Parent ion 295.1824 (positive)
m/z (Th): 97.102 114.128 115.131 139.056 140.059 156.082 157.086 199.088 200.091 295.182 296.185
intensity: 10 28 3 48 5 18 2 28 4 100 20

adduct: [M+H]+
neutral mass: 294.1744
candidate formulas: C16H23FN2O2 (+2.6 ppm), C14H28FO3P (-3.0 ppm), C11H24ClFN6 (+5.5 ppm), C11H21F3N6 (-9.7 ppm); 14 CHNOPSFCl formulas within 10 ppm
formula: C16H23FN2O2
precursor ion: C16H24FN2O2+
fragments: 199.088 C9H12FN2O2+, 156.082 C8H11FNO+, 139.056 C8H8FO+, 114.128 C7H16N+, 97.102 C7H13+
smiles: COc1cc(F)cc(CNC(=O)NC2CCCC(C)C2)c1
instrument: Bruker timsTOF Pro 2
collision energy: 20 eV
ccs: 174.0
